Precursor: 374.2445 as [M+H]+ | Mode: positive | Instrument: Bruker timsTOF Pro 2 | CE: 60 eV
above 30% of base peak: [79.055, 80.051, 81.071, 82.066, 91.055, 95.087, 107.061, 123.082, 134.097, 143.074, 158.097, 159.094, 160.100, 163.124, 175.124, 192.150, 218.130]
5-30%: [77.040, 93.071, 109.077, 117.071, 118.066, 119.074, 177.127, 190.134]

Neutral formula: C21H31N3O3. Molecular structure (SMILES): CC(C)(C)c1ncc2c(n1)CCN(C(=O)CC1(CC(=O)O)CCCCC1)C2.
